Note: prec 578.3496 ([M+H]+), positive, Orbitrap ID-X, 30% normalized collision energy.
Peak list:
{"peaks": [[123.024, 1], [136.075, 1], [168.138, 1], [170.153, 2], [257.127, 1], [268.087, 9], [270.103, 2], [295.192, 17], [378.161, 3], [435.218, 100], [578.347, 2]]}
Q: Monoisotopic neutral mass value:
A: 577.3428
Q: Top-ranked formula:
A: C33H44FN5O3
Q: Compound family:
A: Benzoic acids and derivatives
Q: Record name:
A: Belizatinib
Q: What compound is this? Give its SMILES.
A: CC(C)NC(=O)C1CCC(n2c(NC(=O)c3ccc(F)cc3)nc3ccc(CN4CCC(C(C)(C)O)CC4)cc32)CC1
